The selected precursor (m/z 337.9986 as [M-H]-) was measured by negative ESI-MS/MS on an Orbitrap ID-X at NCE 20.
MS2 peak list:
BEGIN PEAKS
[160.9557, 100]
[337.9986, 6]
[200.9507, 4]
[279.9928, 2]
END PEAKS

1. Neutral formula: C15H11Cl2NO4
2. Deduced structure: O=C(COc1ccc(Cl)cc1Cl)Nc1ccc2c(c1)OCO2
